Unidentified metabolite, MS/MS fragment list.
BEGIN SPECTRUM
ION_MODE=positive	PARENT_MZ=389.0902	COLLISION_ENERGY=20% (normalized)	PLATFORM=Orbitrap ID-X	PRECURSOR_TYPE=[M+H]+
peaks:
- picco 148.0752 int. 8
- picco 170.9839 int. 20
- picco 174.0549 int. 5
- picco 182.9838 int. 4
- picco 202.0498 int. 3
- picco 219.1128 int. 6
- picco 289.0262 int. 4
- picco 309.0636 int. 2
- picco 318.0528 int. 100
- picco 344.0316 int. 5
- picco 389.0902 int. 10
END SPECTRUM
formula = C19H17ClN2O5
smiles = CCNC(=O)c1noc(-c2cc(Cl)c(O)cc2O)c1-c1ccc(OC)cc1
